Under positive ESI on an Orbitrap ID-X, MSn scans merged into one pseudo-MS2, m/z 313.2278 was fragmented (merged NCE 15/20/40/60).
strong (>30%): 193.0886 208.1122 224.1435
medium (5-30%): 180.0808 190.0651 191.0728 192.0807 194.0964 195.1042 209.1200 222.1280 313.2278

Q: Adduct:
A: [M+H]+
Q: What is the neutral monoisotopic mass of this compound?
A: 312.2202
Q: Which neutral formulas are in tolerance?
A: C20H28N2O (+1.2 ppm), C10H29FN8S (-4.7 ppm), C19H33ClO (-4.7 ppm); 7 CHNOPSFCl formulas within 5 ppm
Q: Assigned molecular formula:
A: C20H28N2O
Q: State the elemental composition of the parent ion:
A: C20H29N2O+
Q: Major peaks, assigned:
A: 224.1435 C16H18N+, 209.1200 C15H15N+, 208.1122 C15H14N+, 195.1042 C14H13N+, 194.0964 C14H12N+, 193.0886 C14H11N+, 191.0728 C14H9N+, 180.0808 C13H10N+
Q: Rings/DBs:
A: 8
Q: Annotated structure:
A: CCc1cccc(CC)c1C(OCCN(C)C)c1ccncc1
